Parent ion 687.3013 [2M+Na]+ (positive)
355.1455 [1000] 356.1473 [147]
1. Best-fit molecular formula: C18H24N2O2S
2. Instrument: Bruker timsTOF Pro 2
3. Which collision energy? 20 eV
4. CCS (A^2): 255.8
